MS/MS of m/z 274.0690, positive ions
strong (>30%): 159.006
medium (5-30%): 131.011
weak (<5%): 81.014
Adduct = [M+H]+
Candidate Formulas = C12H10F3NO3 (+1.6 ppm), C9H11F4NO4 (-2.6 ppm), C9H17ClFNO3S (+5.7 ppm), C10H10ClF2N5 (+9.0 ppm); 30 CHNOPSFCl formulas within 10 ppm
Formula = C12H10F3NO3
Precursor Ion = C12H11F3NO3+
Fragments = 159.006 C7H2F3O+, 131.011 C6H2F3+
Name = 1-(2,3,4-trifluorobenzoyl)pyrrolidine-3-carboxylic acid
Smiles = O=C(O)C1CCN(C(=O)c2ccc(F)c(F)c2F)C1
Instrument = Bruker timsTOF Pro 2
Collision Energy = 40 eV
Ccs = 151.8
